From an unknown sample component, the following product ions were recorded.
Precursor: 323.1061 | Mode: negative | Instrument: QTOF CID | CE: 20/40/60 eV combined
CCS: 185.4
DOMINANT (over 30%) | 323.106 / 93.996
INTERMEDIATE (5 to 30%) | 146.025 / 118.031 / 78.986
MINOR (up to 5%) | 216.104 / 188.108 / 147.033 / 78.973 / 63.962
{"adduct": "[M-H]-", "neutral_mass": "324.1144", "precursor_ion": "C15H19N2O4S-", "fragments": "147.033 C8H5NO2-; 146.025 C8H4NO2-; 118.031 C7H4NO-; 93.996 CH4NO2S-; 78.986 CH3O2S-", "formula": "C15H20N2O4S", "rdbe": "7", "groups": "amide; sulfonamide; furan; alkyne", "smiles": "C#CCN(C(=O)c1ccc(CNS(C)(=O)=O)o1)C1CCCC1", "name": "N-cyclopentyl-5-(methanesulfonamidomethyl)-N-(prop-2-yn-1-yl)furan-2-carboxamide"}
